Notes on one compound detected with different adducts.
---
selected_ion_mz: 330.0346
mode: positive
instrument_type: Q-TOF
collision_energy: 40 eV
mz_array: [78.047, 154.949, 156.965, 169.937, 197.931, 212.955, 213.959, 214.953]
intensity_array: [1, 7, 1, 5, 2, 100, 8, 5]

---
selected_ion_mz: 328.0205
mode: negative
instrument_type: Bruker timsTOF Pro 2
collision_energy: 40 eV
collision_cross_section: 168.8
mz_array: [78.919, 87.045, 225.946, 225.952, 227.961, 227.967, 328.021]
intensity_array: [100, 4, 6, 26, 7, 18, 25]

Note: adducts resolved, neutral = 329.0273 from 330.0346 as [M+H]+, 329.0278 from 328.0205 as [M-H]-.
1. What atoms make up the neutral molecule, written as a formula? C13H16BrNO4
2. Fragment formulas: from the [M-H]- precursor, 227.967 C8H7BrNO2-, 225.952 C8H5BrNO2-, 87.045 C4H7O2-, 78.919 Br-
3. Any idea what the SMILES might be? COc1cc(Br)ccc1C(=O)NCC(C)(C)C(=O)O
4. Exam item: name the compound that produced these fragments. 3-[(4-bromo-2-methoxyphenyl)formamido]-2,2-dimethylpropanoic acid
